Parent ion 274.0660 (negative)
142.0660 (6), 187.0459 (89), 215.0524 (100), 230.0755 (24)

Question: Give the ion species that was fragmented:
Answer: [M-H]-
Question: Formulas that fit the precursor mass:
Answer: C13H10F5N (-0.2 ppm), C13H13N3O2S (+1.6 ppm), C10H11F2N3O4 (+5.5 ppm), C7H15F2N3O4S (-6.8 ppm); 34 CHNOPSFCl formulas within 10 ppm
Question: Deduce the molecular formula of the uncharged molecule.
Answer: C13H13N3O2S
Question: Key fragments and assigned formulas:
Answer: 230.0755 C12H12N3S-
Question: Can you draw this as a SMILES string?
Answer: O=C(O)CSc1nc(-c2ccc3c(c2)CCC3)n[nH]1
Question: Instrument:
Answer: Bruker timsTOF Pro 2
Question: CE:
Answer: 40 eV
Question: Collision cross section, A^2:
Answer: 167.3
